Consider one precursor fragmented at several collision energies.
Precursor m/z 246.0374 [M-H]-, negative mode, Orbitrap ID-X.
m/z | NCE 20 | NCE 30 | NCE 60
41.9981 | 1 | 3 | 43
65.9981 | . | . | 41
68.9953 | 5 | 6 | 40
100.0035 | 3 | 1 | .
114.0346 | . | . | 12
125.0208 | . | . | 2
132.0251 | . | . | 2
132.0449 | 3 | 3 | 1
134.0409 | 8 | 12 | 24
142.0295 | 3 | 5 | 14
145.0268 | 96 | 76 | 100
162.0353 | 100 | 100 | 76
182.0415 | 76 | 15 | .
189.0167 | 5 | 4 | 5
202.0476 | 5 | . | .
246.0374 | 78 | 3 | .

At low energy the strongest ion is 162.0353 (C9H5FNO-), but at high energy 145.0268 (C7H4F3-) outgrows it.
- Major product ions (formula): 182.0415 C9H6F2NO-, 162.0353 C9H5FNO-, 145.0268 C7H4F3-, 142.0295 C9H4NO-, 114.0346 C8H4N-, 68.9953 CF3-, 65.9981 C3NO-, 41.9981 CNO-
- Composition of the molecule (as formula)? C10H8F3NO3
- Candidate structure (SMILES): C(=O)(O)CNC(=O)c1ccccc1C(F)(F)F
